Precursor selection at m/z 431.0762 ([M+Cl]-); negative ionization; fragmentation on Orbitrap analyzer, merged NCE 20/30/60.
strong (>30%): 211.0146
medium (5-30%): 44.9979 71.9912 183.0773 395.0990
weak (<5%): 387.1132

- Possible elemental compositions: C17H18F2N4O3S (+0.1 ppm), C12H19ClF2N8OS (+2.2 ppm), C20H20N4OS2 (-2.7 ppm), C16H17FN4O7 (-3.4 ppm), C14H25ClF4N2S2 (-4.0 ppm); 90 CHNOPSFCl formulas within 5 ppm
- Neutral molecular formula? C17H18F2N4O3S
- Label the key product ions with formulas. 395.0990 C17H17F2N4O3S-; 211.0146 C9H5F2N2S-
- Deduced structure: COC1CC(C(N)=O)N(CC(=O)Nc2nc(-c3ccc(F)c(F)c3)cs2)C1
